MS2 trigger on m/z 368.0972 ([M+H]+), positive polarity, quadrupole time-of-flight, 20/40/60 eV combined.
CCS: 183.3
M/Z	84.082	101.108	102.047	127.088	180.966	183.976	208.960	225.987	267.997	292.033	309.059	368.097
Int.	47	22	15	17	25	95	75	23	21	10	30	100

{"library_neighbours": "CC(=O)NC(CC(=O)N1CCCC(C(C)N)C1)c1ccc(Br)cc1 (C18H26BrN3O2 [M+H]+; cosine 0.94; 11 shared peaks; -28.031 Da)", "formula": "C16H22BrN3O2", "rdbe": "7", "name": "N-[3-(3-aminopiperidin-1-yl)-1-(4-bromophenyl)-3-oxopropyl]acetamide", "smiles": "CC(=O)NC(CC(=O)N1CCCC(N)C1)c1ccc(Br)cc1"}
